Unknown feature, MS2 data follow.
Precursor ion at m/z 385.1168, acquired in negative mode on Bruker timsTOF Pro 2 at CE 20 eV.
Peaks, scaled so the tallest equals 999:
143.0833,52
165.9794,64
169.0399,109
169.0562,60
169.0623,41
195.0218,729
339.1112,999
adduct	[M+HCOO]-
neutral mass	340.1190
precursor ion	C17H22ClN2O6-
fragments	339.1112 C16H20ClN2O4-, 195.0218 C10H8ClO2-, 143.0833 C6H11N2O2-
neutral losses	CH2O2 (formic acid from the adduct) to 339.1112
formula	C16H21ClN2O4
rdbe	7
groups	amide; methoxy; benzene ring; pyrrolidine; aryl chloride
smiles	CCOc1c(Cl)cccc1CC(=O)N1CC(OC)CC1C(N)=O
